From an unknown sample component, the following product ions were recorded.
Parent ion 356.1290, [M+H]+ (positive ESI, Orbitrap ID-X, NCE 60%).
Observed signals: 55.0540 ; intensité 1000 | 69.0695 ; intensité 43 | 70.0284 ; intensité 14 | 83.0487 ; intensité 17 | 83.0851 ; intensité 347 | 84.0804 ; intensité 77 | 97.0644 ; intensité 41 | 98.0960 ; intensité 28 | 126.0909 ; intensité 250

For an [M+H]+ ion, the uncharged species has mass 356.1290 - 1.0073 = 355.1217 Da.
Only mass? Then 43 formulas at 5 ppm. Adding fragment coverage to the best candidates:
C17H23Cl2N3O -0.3 ppm, 100%
C23H17NO3 +2.5 ppm, 100%
C11H21N3O10 -2.7 ppm, 100%
Fragments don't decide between C17H23Cl2N3O and C23H17NO3 here. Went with C17H23Cl2N3O (-0.3 ppm, RDBE 7).
Can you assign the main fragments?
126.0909 C7H12NO+, loss of C10H12Cl2N2
97.0644 C6H9O+, loss of C11H15Cl2N3
84.0804 C5H10N+, loss of C12H14Cl2N2O; tetrahydropyridinium (piperidine type)
83.0851 C6H11+, loss of C11H13Cl2N3O
69.0695 C5H9+, loss of C12H15Cl2N3O
55.0540 C4H7+, loss of C13H17Cl2N3O
Bond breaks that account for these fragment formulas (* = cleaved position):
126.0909 *C(=O)N1CCC(C)CC1
84.0804 *C1CCN(*)CC1
83.0851 *CCC(C)CC*
Spectrum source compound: CC1CCN(C(=O)N2CCN(c3cc(Cl)ccc3Cl)CC2)CC1, C17H23Cl2N3O.
